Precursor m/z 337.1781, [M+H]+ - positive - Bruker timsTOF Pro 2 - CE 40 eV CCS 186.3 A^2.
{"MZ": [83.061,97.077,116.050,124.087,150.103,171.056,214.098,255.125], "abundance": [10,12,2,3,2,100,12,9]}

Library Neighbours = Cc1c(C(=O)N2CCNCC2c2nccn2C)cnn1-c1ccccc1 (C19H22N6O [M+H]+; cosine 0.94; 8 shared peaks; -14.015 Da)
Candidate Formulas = C16H29ClO5 (+1.4 ppm), C10H22ClFN10 (+2.0 ppm), C17H25ClN4O (-2.6 ppm), C18H20N6O (+2.9 ppm), C14H25F5O3 (-4.6 ppm); 39 CHNOPSFCl formulas within 10 ppm
Formula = C18H20N6O
Precursor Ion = C18H21N6O+
Fragments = 255.125 C14H15N4O+, 214.098 C12H12N3O+, 171.056 C10H7N2O+, 97.077 C5H9N2+, 83.061 C4H7N2+
Smiles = n1(-c2ccccc2)cc(C(=O)N2CCNCC2c2nccn2C)cn1
